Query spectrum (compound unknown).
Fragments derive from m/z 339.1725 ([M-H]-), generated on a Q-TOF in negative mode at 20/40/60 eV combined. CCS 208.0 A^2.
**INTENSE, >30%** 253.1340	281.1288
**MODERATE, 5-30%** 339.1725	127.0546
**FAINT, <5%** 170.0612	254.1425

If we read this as [M-H]-, the neutral should be 339.1725 + 1.0073 = 340.1798 Da.
40 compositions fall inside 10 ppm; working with C20H24N2O3 (+3.2 ppm; RDBE 10).
Breaking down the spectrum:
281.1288 C17H17N2O2-, loss of C3H6O
254.1425 C16H18N2O-, loss of C4H5O2
253.1340 C16H17N2O-, loss of C4H6O2
170.0612 C11H8NO-, loss of C9H15NO2
127.0546 C10H7-, loss of C10H16N2O3
Candidate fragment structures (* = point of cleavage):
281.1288 *C(=O)N1CCCC(NC(=O)c2ccc3ccccc3c2)C1
254.1425 *N1CCCC(NC(=O)c2ccc3ccccc3c2)C1
253.1340 *N1CCCC(NC(=O)c2ccc3ccccc3c2)C1
170.0612 *NC(=O)c1ccc2ccccc2c1
The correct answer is N-[1-(2-hydroxy-2-methylpropanoyl)piperidin-3-yl]naphthalene-2-carboxamide, C20H24N2O3, SMILES CC(C)(O)C(=O)N1CCCC(NC(=O)c2ccc3ccccc3c2)C1.
